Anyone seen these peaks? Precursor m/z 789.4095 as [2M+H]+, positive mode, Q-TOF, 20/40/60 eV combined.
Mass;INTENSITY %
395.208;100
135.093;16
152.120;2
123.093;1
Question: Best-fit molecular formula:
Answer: C22H26N4O3
Question: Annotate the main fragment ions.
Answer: 395.208 C22H27N4O3+, 135.093 C8H11N2+
Question: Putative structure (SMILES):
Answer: CCOc1cc2c(c3[nH]c(C(=O)NCc4ccc(N(C)C)nc4)cc13)OC(C)C2
